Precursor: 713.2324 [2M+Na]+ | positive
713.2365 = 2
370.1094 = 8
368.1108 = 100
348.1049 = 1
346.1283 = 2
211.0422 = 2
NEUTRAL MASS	345.1210
FORMULA	C16H21F2NO3S
INSTRUMENT	Bruker timsTOF Pro 2
COLLISION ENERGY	stepped 20/40/60 eV
CCS	275.6
